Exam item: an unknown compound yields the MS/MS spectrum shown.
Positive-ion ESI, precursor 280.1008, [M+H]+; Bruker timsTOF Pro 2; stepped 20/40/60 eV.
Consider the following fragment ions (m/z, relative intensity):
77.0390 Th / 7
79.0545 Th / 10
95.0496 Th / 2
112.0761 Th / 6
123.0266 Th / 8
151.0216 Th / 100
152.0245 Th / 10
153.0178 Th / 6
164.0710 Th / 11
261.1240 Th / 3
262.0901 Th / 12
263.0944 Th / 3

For [M+H]+ the neutral molecule weighs 280.1008 - 1.0073 = 279.0935.
Mass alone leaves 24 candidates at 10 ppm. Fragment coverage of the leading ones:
C12H11F2N5O +1.3 ppm, 21%
C14H17NO3S +2.2 ppm, 88%
C9H18ClN5OS +5.2 ppm, 26%
C8H18N5O2PS +5.9 ppm, 81%
C7H14FN7O2S +7.7 ppm, 81%
Fragment-based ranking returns C14H17NO3S; error = +2.2 ppm, RDBE = 7.
MS2 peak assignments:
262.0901 C14H16NO2S+, loss of water (H2O)
151.0216 C8H7OS+, loss of C6H11NO2
123.0266 C7H7S+, loss of C7H11NO3
79.0545 C6H7+, loss of C8H11NO3S
77.0390 C6H5+, loss of C8H13NO3S
Fragment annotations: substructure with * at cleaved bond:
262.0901 *C(=O)C1CCCC1NC(=O)c1cc2c(s1)CCC2
151.0216 *C(=O)c1cc2c(s1)CCC2
123.0266 *c1cc2c(s1)CCC2
Assigned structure O=C(NC1CCCC1C(=O)O)c1cc2c(s1)CCC2; molecular formula C14H17NO3S.
